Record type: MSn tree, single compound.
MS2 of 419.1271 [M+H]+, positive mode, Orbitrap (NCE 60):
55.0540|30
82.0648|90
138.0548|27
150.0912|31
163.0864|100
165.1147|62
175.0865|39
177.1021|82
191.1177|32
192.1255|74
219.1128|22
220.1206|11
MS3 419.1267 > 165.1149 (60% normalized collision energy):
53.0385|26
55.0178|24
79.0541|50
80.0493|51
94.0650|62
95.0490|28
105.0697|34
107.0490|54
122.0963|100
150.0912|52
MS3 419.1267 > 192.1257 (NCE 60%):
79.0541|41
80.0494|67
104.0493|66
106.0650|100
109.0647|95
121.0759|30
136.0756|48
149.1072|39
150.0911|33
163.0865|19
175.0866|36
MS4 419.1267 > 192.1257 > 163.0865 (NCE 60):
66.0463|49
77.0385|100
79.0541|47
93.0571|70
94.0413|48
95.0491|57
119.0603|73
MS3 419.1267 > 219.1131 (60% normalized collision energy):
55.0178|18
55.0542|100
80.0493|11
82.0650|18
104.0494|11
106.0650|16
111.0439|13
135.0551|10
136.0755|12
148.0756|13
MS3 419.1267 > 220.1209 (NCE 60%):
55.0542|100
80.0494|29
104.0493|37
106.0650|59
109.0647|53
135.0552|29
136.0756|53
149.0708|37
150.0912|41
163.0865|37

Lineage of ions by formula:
C20H23N2O6S+ -(C10H8NO5S)-> C10H15NO+
C20H23N2O6S+ -(C9H7O5S)-> C11H16N2O+ -(C2H5)-> C9H11N2O+
C20H23N2O6S+ -(C8H8O4S)-> C12H15N2O2+
C20H23N2O6S+ -(C8H7O4S)-> C12H16N2O2+
Question: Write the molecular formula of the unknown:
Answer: C20H22N2O6S
Question: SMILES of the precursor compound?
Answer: COc1cc(NS(=O)(=O)c2ccc3c(c2)OCCO3)ccc1N1CCCCC1=O
